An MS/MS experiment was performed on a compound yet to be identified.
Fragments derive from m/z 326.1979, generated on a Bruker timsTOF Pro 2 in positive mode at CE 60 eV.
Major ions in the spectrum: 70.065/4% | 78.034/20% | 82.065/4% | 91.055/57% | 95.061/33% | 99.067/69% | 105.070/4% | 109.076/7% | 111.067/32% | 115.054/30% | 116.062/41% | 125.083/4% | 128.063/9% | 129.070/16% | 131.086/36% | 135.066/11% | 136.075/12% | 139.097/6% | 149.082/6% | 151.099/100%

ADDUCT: [M+H]+
FORMULA: C18H23N5O
SMILES: Cn1nc(C2CCCN2C(=O)Cc2cccc(C3CC3)c2)nc1N
